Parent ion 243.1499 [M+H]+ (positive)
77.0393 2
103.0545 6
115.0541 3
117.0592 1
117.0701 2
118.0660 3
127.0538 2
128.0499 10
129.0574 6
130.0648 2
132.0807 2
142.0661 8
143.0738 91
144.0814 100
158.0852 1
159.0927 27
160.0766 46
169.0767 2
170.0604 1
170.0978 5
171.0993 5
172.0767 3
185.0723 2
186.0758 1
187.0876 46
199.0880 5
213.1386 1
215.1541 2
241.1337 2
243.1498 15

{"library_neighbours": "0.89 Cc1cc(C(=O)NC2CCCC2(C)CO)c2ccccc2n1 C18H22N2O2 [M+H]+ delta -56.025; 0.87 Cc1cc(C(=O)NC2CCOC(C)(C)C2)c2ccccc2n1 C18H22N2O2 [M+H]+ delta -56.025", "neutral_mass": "242.1419", "formula": "C15H18N2O", "fragments": "199.0880 C12H11N2O+, 187.0876 C11H11N2O+, 159.0927 C10H11N2+, 144.0814 C10H10N+, 143.0738 C10H9N+, 142.0661 C10H8N+, 129.0574 C9H7N+, 128.0499 C9H6N+", "name": "2-methyl-N-(2-methylpropyl)quinoline-4-carboxamide", "smiles": "c12ccccc1nc(C)cc2C(=O)NCC(C)C", "instrument": "Bruker timsTOF Pro 2", "collision_energy": "40 eV", "ccs": "161.1"}
